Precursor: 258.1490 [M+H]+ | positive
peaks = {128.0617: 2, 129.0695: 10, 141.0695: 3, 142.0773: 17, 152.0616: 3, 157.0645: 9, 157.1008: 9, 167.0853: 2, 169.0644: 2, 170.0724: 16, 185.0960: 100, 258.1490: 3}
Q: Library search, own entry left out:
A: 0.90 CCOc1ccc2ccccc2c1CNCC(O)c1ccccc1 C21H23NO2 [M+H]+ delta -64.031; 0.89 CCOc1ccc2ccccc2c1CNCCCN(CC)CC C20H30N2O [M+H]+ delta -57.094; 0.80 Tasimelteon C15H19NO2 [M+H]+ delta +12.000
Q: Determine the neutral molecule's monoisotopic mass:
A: 257.1416
Q: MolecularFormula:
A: C16H19NO2
Q: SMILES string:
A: CCC(=O)NCC=C1CCc2ccc3c(c21)CCO3
Q: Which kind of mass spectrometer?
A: Orbitrap ID-X
Q: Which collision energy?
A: merged NCE 15/20/60
